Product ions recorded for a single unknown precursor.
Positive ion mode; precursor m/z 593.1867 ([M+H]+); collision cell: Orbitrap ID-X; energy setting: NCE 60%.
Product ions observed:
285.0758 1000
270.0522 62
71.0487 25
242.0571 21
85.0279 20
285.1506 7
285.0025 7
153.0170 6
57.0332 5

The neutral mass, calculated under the [M+H]+ assumption, is 593.1867 - 1.0073 = 592.1794 Da.
With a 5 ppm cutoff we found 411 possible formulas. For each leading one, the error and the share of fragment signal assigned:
C28H23F3N8O4 0.0 ppm, 100%
C29H35F2N2O3PS2 -0.1 ppm, 100%
C28H32O14 +0.4 ppm, 99%
C30H35ClF2N2O2S2 -0.4 ppm, 100%
C30H29FN4O6S +0.4 ppm, 100%
Fragment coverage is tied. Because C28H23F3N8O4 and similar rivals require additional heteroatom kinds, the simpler C28H32O14 is chosen (+0.4 ppm; RDBE 13).
What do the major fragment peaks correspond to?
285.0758 C16H13O5+, loss of C12H20O9
270.0522 C15H10O5+, loss of C13H23O9
Hit: Linarin, C28H32O14, COc1ccc(-c2cc(=O)c3c(O)cc(OC4OC(COC5OC(C)C(O)C(O)C5O)C(O)C(O)C4O)cc3o2)cc1
Biosynthetic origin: Shikimates and Phenylpropanoids / Flavonoids
